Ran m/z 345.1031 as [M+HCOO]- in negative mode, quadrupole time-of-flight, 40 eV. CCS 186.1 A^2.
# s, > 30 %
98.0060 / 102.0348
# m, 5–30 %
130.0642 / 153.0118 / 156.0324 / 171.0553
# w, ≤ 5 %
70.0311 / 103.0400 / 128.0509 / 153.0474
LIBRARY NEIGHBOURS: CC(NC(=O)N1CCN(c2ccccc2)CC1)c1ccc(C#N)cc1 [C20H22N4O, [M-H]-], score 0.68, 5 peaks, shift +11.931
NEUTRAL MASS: 300.1045
FORMULA: C15H16N4OS
SMILES: Cc1csc(CNC(=O)NC(C)c2ccc(C#N)cc2)n1
